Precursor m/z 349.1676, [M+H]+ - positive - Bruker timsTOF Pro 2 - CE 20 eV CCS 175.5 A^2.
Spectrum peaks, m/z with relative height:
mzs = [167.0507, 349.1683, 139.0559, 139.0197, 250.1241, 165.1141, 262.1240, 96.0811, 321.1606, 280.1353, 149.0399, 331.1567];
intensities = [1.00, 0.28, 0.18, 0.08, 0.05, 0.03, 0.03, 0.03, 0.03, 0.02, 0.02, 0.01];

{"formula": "C17H21FN4O3", "smiles": "CCOc1c(F)cccc1C(=O)N1CCCC(O)(Cn2ccnn2)C1"}
